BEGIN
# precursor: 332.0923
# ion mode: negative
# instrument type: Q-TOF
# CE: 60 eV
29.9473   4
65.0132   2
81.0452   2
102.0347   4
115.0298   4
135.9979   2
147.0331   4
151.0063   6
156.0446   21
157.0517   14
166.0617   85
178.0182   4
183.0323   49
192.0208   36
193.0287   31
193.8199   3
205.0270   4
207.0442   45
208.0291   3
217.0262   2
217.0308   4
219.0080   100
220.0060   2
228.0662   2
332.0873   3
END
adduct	[M-H]-
neutral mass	333.0993
candidate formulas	C15H16ClN5O2 (+1.0 ppm), C15H24ClNOS2 (+2.4 ppm), C21H16FNS (+2.5 ppm), C13H12FN7O3 (+3.0 ppm), C9H17F2N3O8 (+3.6 ppm); 74 CHNOPSFCl formulas within 10 ppm
formula	C15H16ClN5O2
precursor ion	C15H15ClN5O2-
groups	amide, lactam, benzene ring, aryl chloride
smiles	CN1C(=O)CCC1C(=O)Nc1nc(-c2ccccc2Cl)nn1C
